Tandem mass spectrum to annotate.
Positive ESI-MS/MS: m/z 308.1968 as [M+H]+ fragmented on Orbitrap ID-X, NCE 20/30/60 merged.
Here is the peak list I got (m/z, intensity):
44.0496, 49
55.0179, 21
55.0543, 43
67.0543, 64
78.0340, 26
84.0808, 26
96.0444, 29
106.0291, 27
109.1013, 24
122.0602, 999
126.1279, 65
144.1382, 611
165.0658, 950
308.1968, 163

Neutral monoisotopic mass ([M+H]+): 308.1968 - 1.0073 = 307.1895 Da
5 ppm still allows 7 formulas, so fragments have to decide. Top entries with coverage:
C16H25N3O3 -0.2 ppm, 100%
C9H25N9OS -2.5 ppm, 32%
C11H26ClN7O +2.6 ppm, 63%
Consensus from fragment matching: C16H25N3O3 (-0.2 ppm error, RDBE 6).
Here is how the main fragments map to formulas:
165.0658 C8H9N2O2+, loss of C8H17NO
144.1382 C8H18NO+, loss of C8H8N2O2
126.1279 C8H16N+, loss of C8H10N2O3
122.0602 C7H8NO+, loss of C9H18N2O2
67.0543 C5H7+, loss of C11H19N3O3
55.0543 C4H7+, loss of C12H19N3O3
44.0496 C2H6N+, loss of C14H20N2O3
Pieces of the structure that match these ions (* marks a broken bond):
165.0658 *C(=O)NCc1ccc(OC)cn1
144.1382 *N1CCC(O)CC(C)(C)C1
126.1279 *C1CCN(*)CC(C)(C)C1
122.0602 *Cc1ccc(OC)cn1
With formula C16H25N3O3, the structure that explains the spectrum is COc1ccc(CNC(=O)N2CCC(O)CC(C)(C)C2)nc1.
